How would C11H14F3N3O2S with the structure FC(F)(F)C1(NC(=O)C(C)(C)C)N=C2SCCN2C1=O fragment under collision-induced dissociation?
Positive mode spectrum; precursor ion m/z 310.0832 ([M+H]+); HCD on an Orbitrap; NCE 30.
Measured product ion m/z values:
57.0697:100 129.0115:34 143.0055:3 156.0086:3 156.9849:4 183.0197:17 208.9991:2 226.0255:18 266.0931:2 310.0831:28
